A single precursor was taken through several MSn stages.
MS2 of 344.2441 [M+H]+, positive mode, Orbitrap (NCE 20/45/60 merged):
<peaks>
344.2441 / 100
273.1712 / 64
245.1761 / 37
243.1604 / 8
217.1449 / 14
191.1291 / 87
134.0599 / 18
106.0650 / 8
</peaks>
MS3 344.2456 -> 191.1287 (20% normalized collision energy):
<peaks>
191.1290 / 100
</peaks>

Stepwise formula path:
C19H30N5O+ -(C9H15NO)-> C10H15N4+
FORMULA: C19H29N5O
SMILES: O=C(C1CCN(c2cc(N3CCCCC3)ncn2)CC1)N1CCCC1
